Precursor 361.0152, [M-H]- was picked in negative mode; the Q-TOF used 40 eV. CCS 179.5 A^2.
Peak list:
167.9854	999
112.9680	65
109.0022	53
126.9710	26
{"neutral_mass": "362.0216", "candidate_formulas": "C13H10ClF3N4OS (+2.4 ppm), C13H13ClFN2O5P (-2.7 ppm), C9F6N10 (+3.6 ppm); 178 CHNOPSFCl formulas within 10 ppm", "formula": "C13H10ClF3N4OS", "fragments": "167.9854 C3HF3N3S-", "smiles": "O=C(Nc1nnc(C(F)(F)F)s1)NC1CCc2cc(Cl)ccc21"}
